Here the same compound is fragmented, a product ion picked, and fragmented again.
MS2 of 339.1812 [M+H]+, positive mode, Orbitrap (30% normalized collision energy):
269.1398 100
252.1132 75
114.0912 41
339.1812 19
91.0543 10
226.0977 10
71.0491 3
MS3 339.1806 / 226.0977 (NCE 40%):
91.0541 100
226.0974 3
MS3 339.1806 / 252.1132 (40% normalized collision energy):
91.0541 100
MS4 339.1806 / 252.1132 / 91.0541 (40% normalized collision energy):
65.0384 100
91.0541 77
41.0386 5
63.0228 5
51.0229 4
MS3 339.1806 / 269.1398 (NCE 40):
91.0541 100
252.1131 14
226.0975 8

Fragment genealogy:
C19H23N4O2+, minus C6H11NO gives C13H12N3O+
C19H23N4O2+, minus C4H9NO gives C15H14N3O+, minus C8H7N3O gives C7H7+
C19H23N4O2+, minus C4H6O gives C15H17N4O+
- MolecularFormula: C19H22N4O2
- SMILES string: c1cccc(Cn2c(=O)n(CCNC(=O)CCC)c3ncccc32)c1
- Annotated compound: N-(2-{1-BENZYL-2-OXO-1H,2H,3H-IMIDAZO[4,5-B]PYRIDIN-3-YL}ETHYL)BUTANAMIDE
